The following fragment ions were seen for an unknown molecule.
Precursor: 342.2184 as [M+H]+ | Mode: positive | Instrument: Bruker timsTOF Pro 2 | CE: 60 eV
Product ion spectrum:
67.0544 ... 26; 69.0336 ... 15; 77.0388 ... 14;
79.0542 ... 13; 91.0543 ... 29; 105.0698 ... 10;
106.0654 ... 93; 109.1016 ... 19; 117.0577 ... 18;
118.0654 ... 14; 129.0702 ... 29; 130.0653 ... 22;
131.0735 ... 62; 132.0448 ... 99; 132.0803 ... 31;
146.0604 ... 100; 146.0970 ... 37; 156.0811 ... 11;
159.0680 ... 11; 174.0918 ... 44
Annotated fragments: 174.0918 C11H12NO+, 146.0970 C10H12N+, 146.0604 C9H8NO+, 132.0803 C9H10N+, 132.0448 C8H6NO+, 131.0735 C9H9N+, 106.0654 C7H8N+, 91.0543 C7H7+
Which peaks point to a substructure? 91.0543 = benzyl/tropylium
Formula: C20H27N3O2
How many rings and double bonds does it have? 9
Canonical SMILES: C1CCCC=C1CCNC(=O)NCc1cccc(NC(=O)C2CC2)c1
